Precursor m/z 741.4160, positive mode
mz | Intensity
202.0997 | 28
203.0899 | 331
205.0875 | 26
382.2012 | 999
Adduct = [2M+Na]+
Formula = C19H26FN5O
Fragments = 382.2012 C19H26FN5NaO+; 203.0899 C8H12N4NaO+
Smiles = CN(C)CCn1ccc(NC(=O)N2CCCC2Cc2ccc(F)cc2)n1
Name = N-{1-[2-(dimethylamino)ethyl]-1H-pyrazol-3-yl}-2-[(4-fluorophenyl)methyl]pyrrolidine-1-carboxamide
Instrument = Bruker timsTOF Pro 2
Collision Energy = 60 eV
Ccs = 261.2
